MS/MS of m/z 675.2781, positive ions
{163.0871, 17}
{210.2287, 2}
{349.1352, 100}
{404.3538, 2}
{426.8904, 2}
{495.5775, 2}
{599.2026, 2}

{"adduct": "[2M+Na]+", "neutral_mass": "326.1442", "formula": "C16H20F2N2O3", "fragments": "163.0871 C9H11N2O+", "groups": "amide, benzene ring, piperidine, aryl fluoride", "smiles": "CC(Oc1ccc(F)c(F)c1)C(=O)N1CCC(CC(N)=O)CC1", "instrument": "Bruker timsTOF Pro 2", "collision_energy": "60 eV", "ccs": "239.1"}
